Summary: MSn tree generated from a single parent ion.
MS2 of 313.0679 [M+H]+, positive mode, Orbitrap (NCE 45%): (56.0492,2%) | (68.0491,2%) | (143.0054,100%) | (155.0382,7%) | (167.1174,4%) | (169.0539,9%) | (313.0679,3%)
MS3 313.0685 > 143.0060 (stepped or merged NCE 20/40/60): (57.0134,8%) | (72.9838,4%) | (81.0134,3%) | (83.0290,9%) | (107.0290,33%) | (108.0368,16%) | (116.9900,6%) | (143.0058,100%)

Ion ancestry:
C13H15ClFN4S+ -(C6H10N4S)-> C7H5ClF+
FORMULA	C13H14ClFN4S
SMILES	Fc1cccc(Cl)c1CN1CCN(c2cnsn2)CC1
